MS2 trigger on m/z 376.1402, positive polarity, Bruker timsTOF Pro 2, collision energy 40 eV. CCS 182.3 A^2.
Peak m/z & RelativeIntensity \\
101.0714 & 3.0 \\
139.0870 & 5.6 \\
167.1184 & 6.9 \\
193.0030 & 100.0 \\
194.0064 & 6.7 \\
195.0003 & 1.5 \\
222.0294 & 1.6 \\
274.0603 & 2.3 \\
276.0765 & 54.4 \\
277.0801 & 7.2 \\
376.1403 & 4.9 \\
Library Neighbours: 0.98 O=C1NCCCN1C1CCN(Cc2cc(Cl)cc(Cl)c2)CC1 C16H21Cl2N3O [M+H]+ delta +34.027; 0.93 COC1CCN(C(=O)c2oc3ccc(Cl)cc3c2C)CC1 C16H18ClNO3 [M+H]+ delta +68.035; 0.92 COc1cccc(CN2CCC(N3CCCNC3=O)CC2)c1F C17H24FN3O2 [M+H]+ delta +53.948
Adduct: [M+H]+
Candidate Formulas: C17H21ClF3N3O (+1.1 ppm), C10H26N5O6PS (-3.2 ppm), C10H18ClF4N9 (+5.2 ppm), C18H16F3N5O (+5.9 ppm), C17H20F3NO5 (+9.5 ppm); 97 CHNOPSFCl formulas within 10 ppm
Formula: C17H21ClF3N3O
Rdbe: 7
Smiles: O=C1NCCCN1C1CCN(Cc2ccc(Cl)c(C(F)(F)F)c2)CC1
